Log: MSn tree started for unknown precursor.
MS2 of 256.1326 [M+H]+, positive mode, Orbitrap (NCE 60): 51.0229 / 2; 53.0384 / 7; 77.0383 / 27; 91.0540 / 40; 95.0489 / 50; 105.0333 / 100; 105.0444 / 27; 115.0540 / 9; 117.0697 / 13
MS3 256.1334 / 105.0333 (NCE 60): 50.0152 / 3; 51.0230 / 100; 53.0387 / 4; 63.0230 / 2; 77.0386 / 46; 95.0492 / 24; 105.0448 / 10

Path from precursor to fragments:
C16H18NO2+, minus C9H13NO gives C7H5O+
1. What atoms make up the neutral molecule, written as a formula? C16H17NO2
2. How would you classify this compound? Phenethylamines
3. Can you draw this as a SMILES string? O=C(NC(CO)Cc1ccccc1)c1ccccc1
4. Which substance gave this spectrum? N-benzoylphenylalaninol
